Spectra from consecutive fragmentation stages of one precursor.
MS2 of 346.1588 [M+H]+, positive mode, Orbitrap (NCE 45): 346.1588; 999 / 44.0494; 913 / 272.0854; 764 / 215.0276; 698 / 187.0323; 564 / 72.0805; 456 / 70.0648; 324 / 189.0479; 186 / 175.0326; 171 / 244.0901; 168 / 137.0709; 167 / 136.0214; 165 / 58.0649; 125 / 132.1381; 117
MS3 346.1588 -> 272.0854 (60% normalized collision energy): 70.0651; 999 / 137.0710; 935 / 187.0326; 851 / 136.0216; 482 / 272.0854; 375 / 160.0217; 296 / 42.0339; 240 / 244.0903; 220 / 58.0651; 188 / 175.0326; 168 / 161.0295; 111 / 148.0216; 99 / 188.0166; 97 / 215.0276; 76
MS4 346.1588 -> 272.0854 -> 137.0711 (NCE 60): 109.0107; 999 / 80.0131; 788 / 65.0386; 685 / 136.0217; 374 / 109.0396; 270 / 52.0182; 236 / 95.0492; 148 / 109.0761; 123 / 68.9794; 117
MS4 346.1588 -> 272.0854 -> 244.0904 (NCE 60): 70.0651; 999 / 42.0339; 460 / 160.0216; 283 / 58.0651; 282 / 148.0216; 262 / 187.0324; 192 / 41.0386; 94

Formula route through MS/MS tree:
C18H24N3O2S+ -(C4H10O)-> C14H14N3OS+ -(C7H5NS)-> C7H9N2O+
C18H24N3O2S+ -(C4H10O)-> C14H14N3OS+ -(CO)-> C13H14N3S+
1. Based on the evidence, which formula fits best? C18H23N3O2S
2. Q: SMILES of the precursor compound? O(CCCC)CCCN1CC(=O)C(c2nc3ccccc3s2)=C1N
3. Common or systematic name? (Chimeric precursor selection)
